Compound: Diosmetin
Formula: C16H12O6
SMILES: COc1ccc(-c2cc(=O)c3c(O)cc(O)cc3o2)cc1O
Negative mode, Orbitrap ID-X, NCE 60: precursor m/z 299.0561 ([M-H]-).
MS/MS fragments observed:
peak_mz=63.0236 rel_int=60 label=C5H3-
peak_mz=65.0029 rel_int=24
peak_mz=83.0135 rel_int=37
peak_mz=107.0135 rel_int=62 label=C6H3O2-
peak_mz=133.0292 rel_int=18 label=C8H5O2-
peak_mz=134.0371 rel_int=20 label=C8H6O2-
peak_mz=148.0162 rel_int=8 label=C8H4O3-
peak_mz=149.9956 rel_int=8
peak_mz=151.0034 rel_int=45 label=C7H3O4-
peak_mz=169.0137 rel_int=10
peak_mz=183.0447 rel_int=12
peak_mz=199.0394 rel_int=10
peak_mz=200.0473 rel_int=10
peak_mz=211.0395 rel_int=21
peak_mz=227.0344 rel_int=41
peak_mz=239.0343 rel_int=8 label=C14H7O4-
peak_mz=255.0293 rel_int=24 label=C14H7O5-
peak_mz=256.0369 rel_int=32 label=C14H8O5-
peak_mz=283.0237 rel_int=9 label=C15H7O6-
peak_mz=284.0318 rel_int=100 label=C15H8O6-
